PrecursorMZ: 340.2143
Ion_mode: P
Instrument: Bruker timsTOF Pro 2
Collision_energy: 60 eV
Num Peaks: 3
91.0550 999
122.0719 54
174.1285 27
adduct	[M+H]+
formula	C19H25N5O
fragments	122.0719 C6H8N3+; 91.0550 C7H7+
smiles	C1C(C(=O)NC2(c3nnc[nH]3)CCC2)CCCN1Cc1ccccc1
